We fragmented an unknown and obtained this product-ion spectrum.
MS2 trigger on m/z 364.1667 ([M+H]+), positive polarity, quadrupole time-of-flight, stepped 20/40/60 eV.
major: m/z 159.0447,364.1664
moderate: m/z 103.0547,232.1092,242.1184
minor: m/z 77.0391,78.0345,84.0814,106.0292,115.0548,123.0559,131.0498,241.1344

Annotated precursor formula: C21H22N3O3+. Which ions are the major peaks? 232.1092 C12H14N3O2+, 159.0447 C10H7O2+, 103.0547 C8H7+. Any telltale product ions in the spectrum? 77.0391 = phenyl. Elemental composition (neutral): C21H21N3O3. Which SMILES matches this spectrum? Cc1c(C(=O)N2CCC(NC(=O)c3cccnc3)CC2)oc2ccccc12.
